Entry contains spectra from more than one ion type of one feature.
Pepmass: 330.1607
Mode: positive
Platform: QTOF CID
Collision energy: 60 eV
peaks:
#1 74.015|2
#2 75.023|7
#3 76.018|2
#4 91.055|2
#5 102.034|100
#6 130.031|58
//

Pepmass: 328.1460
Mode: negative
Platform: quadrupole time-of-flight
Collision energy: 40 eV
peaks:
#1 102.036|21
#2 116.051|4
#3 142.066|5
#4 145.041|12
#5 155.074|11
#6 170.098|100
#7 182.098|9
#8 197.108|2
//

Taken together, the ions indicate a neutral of 329.1534 from 330.1607 as [M+H]+, 329.1533 from 328.1460 as [M-H]-.
{"formula": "C21H19N3O", "fragments": "from the [M+H]+ precursor, 102.034 C7H4N+, 75.023 C6H3+", "smiles": "N#Cc1cccc(C(=O)N2CCC(c3cc4ccccc4[nH]3)CC2)c1"}
